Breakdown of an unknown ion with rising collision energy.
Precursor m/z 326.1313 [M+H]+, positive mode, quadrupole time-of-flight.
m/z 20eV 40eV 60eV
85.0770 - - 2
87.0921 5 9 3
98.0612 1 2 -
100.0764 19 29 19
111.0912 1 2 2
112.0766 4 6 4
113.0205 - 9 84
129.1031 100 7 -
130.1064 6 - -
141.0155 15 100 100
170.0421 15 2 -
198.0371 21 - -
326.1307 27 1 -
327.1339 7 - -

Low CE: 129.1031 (C6H13N2O+) most intense. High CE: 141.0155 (C7H3F2O+) most intense.
Formula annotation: C15H17F2N3O3
Compound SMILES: CN1CCN(C(=O)CNC(=O)c2ccc(F)c(F)c2)CCC1=O
